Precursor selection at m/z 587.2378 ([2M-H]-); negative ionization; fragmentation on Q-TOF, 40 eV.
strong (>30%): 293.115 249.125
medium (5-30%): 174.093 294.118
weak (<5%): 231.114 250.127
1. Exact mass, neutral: 294.1216
2. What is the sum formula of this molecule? C14H18N2O5
3. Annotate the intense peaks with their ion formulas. 293.115 C14H17N2O5-, 249.125 C13H17N2O3-, 174.093 C11H12NO-
4. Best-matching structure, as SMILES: c1cc(C)c(C(=O)O)cc1C(=O)NC(C)(COC)C(N)=O
